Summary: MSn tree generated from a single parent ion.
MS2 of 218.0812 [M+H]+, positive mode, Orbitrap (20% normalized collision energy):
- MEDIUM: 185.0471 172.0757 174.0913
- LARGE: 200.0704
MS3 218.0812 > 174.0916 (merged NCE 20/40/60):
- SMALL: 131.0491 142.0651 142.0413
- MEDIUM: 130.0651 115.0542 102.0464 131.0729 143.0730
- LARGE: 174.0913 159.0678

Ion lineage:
C12H12NO3+ -(CO2)-> C11H12NO+
Formula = C12H11NO3
Smiles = COc1ccccc1-c1c[nH]cc1C(=O)O
Name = 4-(2-methoxyphenyl)-1H-pyrrole-3-carboxylic acid
